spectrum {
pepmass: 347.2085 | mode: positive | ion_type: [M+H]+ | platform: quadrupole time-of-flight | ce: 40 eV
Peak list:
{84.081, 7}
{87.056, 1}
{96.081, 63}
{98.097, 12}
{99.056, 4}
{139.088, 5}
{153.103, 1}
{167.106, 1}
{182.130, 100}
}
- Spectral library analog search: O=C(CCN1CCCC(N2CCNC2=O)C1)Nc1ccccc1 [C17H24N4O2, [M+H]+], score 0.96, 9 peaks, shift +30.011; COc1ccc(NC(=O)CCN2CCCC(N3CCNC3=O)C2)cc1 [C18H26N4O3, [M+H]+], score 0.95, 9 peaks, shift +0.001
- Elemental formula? C18H26N4O3
- Assign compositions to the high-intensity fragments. 182.130 C9H16N3O+, 98.097 C6H12N+, 96.081 C6H10N+
- Give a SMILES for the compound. COc1ccccc1NC(=O)CCN1CCCC(N2CCNC2=O)C1
